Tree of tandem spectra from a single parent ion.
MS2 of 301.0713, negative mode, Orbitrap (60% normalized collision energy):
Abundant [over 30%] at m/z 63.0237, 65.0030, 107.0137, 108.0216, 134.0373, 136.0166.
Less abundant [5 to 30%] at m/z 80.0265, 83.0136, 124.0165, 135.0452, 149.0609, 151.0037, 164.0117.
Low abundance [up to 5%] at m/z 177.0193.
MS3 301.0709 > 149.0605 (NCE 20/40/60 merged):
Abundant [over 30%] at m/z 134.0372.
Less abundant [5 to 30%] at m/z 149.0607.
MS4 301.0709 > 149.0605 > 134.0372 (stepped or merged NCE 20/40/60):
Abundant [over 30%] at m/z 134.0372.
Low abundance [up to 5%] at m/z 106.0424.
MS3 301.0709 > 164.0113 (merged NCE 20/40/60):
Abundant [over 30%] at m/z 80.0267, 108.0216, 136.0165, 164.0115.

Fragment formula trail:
C16H13O6- -(C7H4O4)-> C9H9O2- -(CH3)-> C8H6O2-
C16H13O6- -(C8H9O2)-> C8H4O4-
Ionization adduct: [M-H]-. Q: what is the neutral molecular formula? C16H14O6. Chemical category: Flavonoids / O-methylated flavonoids. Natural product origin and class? Shikimates and Phenylpropanoids; Flavonoids. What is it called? Homoeriodictyol. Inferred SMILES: COc1cc(C2CC(=O)c3c(O)cc(O)cc3O2)ccc1O. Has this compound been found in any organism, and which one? Eriodictyon californicum, Viscum angulatum, Tanacetum sibiricum, Eriodictyon angustifolium, among others.
